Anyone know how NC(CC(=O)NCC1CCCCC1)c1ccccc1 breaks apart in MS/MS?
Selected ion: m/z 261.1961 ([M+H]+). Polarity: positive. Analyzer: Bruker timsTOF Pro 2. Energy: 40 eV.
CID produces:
strong (>30%): 97.1018 [C7H13+] 105.0707 [C8H9+] 106.0664 [C7H8N+]
medium (5-30%): 77.0393 [C6H5+] 79.0547 [C6H7+] 103.0550 [C8H7+] 131.0499 [C9H7O+] 148.0770 [C9H10NO+] 156.1384 [C9H18NO+]
weak (<5%): 69.0701 [C5H9+] 95.0862 [C7H11+] 202.1598 [C14H20N+]
CCS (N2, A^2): 172.3
